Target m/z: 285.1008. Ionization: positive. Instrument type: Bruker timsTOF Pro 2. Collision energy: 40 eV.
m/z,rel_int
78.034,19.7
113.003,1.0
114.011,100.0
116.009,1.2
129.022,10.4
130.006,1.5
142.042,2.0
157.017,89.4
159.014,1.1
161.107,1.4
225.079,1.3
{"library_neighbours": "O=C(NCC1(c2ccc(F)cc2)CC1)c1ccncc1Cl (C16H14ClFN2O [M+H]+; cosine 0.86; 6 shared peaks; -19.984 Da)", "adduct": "[M+H]+", "candidate_formulas": "C8H14F2N4O5 (+1.0 ppm), C13H17ClN2O3 (+2.7 ppm), C12H17N2O4P (+3.3 ppm), C11H13F5N2O (-4.5 ppm), C8H18Cl2N6O (+5.7 ppm); 32 CHNOPSFCl formulas within 10 ppm", "formula": "C13H17ClN2O3", "fragments": "157.017 C6H6ClN2O+; 114.011 C5H5ClN+; 78.034 C5H4N+", "rdbe": "6", "smiles": "CCC(CC)(CC(=O)O)NC(=O)c1ccncc1Cl"}
